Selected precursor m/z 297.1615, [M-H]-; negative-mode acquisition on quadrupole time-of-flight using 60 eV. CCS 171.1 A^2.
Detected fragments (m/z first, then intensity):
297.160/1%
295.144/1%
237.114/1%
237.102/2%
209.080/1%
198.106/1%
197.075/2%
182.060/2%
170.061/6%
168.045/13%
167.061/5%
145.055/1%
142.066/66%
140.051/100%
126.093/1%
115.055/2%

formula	C18H22N2O2
smiles	O=C(c1c[nH]cc1-c1ccccc1)N1CCC(CCCO)C1
